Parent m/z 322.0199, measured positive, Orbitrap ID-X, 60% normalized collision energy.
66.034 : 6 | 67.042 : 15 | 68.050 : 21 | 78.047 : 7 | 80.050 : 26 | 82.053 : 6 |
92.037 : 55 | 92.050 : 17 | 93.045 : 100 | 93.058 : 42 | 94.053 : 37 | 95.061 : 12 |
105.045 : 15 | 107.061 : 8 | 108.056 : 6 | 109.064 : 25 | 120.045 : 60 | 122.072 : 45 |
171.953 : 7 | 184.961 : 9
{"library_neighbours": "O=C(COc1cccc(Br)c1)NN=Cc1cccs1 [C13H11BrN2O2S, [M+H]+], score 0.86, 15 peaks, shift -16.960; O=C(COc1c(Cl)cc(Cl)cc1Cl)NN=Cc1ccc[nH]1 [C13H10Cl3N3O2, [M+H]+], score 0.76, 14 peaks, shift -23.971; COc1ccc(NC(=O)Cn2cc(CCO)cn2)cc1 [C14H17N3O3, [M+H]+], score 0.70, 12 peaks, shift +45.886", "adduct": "[M+H]+", "neutral_mass": "321.0113", "formula": "C13H12BrN3O2", "name": "2-(4-bromophenoxy)-N'-(1H-pyrrol-2-ylmethylene)acetohydrazide", "smiles": "c1cc(Br)ccc1OCC(=O)NN=Cc1ccc[nH]1"}
